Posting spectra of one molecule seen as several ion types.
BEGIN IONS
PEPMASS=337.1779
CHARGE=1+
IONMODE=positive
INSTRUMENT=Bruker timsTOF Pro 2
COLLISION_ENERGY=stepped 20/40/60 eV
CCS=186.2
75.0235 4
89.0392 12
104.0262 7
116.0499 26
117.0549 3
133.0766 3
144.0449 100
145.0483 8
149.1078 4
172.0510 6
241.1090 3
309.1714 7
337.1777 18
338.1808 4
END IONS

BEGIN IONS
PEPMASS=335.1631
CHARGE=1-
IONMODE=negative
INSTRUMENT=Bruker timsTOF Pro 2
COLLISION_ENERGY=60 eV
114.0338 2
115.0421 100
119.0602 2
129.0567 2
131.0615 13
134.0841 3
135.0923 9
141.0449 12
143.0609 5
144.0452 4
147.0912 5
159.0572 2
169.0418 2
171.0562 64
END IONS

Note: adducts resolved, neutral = 336.1706 from 337.1779 as [M+H]+; 336.1704 from 335.1631 as [M-H]-.
formula: C18H20N6O
fragments: from the [M-H]- precursor, 147.0912 C9H11N2-, 144.0452 C9H6NO-, 135.0923 C8H11N2-, 131.0615 C8H7N2-, 115.0421 C8H5N-
smiles: c1(-n2ccnn2)ccc(C(=O)N2CCCC2c2c(C)n[nH]c2C)cc1
name: 1-{4-[2-(3,5-dimethyl-1H-pyrazol-4-yl)pyrrolidine-1-carbonyl]phenyl}-1H-1,2,3-triazole
